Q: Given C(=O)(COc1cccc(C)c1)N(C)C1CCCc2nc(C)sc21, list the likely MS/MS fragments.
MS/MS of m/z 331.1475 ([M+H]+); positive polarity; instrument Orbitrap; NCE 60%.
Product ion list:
181.080; 100 | 152.053; 34 | 140.053; 30 | 126.037; 20 | 153.061; 14 | 111.026; 11 | 149.084; 7 | 148.076; 3 | 138.037; 3 | 150.037; 3 | 112.022; 3 | 68.049; 3
